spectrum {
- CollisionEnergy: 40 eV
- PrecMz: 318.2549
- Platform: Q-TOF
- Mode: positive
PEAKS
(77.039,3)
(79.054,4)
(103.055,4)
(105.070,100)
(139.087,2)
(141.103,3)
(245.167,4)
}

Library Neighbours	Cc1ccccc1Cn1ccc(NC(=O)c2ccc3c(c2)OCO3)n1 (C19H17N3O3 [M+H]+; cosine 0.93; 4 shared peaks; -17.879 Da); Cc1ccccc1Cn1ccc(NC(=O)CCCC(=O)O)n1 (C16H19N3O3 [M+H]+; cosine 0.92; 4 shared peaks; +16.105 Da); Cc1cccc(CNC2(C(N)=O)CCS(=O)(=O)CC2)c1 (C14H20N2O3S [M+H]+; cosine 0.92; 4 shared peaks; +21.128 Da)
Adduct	[M+H]+
Formula	C19H31N3O
Fragments	245.167 C15H21N2O+; 141.103 C7H13N2O+; 105.070 C8H9+; 103.055 C8H7+; 79.054 C6H7+
Diagnostic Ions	77.039 = phenyl
Groups	tertiary amine, urea, benzene ring, piperidine
Smiles	Cc1ccc(CN2CCC(CNC(=O)N(C)C(C)C)CC2)cc1
Name	3-methyl-1-({1-[(4-methylphenyl)methyl]piperidin-4-yl}methyl)-3-(propan-2-yl)urea
